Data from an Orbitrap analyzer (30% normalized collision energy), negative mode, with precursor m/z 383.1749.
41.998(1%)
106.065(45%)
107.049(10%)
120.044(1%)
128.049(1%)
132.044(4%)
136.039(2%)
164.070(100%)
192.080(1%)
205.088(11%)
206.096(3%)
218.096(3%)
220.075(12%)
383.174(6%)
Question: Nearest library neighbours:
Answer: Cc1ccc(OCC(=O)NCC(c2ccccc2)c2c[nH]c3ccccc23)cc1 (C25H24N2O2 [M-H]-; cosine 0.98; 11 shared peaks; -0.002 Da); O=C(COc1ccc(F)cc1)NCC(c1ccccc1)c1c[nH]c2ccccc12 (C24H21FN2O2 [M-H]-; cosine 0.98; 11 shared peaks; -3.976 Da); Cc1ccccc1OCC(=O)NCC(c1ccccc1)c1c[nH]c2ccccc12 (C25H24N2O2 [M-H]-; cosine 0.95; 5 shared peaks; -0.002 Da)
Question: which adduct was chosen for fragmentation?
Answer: [M-H]-
Question: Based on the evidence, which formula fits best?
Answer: C25H24N2O2
Question: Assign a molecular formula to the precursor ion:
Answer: C25H23N2O2-
Question: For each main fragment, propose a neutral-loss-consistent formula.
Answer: 205.088 C15H11N-, 164.070 C9H10NO2-, 132.044 C8H6NO-, 107.049 C7H7O-, 106.065 C7H8N-
Question: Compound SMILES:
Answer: Cc1cccc(OCC(=O)NCC(c2ccccc2)c2c[nH]c3ccccc23)c1
